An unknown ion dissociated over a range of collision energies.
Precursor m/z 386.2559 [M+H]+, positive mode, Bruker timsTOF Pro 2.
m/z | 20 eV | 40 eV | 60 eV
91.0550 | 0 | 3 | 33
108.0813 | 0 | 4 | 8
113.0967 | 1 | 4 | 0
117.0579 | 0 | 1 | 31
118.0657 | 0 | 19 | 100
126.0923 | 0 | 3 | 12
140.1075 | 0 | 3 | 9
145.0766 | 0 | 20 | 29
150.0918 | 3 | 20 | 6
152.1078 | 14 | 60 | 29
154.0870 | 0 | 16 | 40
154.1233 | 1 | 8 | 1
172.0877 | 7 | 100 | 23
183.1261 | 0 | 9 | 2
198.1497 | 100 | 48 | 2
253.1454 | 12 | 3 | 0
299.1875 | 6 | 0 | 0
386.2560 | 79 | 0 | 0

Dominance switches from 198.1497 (C11H20NO2+) to 118.0657 (C8H8N+) across the collision energy range.
{"fragments": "253.1454 C15H17N4+; 198.1497 C11H20NO2+; 172.0877 C10H10N3+; 154.0870 C8H12NO2+; 152.1078 C9H14NO+; 150.0918 C9H12NO+; 145.0766 C9H9N2+; 126.0923 C7H12NO+", "formula": "C21H31N5O2", "smiles": "CCOC1CC(CNCc2ccc(-n3cncn3)c(C)c2)(N2CCOCC2)C1"}
